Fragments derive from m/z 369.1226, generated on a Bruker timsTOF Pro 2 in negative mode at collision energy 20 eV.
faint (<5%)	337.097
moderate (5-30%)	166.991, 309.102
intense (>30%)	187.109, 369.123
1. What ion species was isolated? [M-H]-
2. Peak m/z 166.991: C8H4ClO2-
3. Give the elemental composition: C17H23ClN2O5
4. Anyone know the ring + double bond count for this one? 7
5. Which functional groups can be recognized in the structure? carboxylic acid, amide, methoxy, tertiary amine, benzene ring, morpholine, aryl chloride
6. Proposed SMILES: COc1ccc(Cl)cc1CC(=O)N1CCOC(CN(C)CC(=O)O)C1
